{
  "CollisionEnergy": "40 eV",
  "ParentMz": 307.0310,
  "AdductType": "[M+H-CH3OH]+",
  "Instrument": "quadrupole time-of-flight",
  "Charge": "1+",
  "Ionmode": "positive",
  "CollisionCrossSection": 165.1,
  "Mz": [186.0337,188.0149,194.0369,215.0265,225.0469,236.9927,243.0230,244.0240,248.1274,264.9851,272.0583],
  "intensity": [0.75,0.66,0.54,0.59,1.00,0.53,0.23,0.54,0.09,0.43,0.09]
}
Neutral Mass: 338.0492
Precursor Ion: C14H12ClN2O2S+
Fragments: 264.9851 C11H6ClN2O2S+, 225.0469 C13H9N2S+, 194.0369 C10H9ClNO+
Formula: C15H15ClN2O3S
Rdbe: 9
Smiles: COCc1ncsc1C(=O)N1CC(C)Oc2c(Cl)cccc21
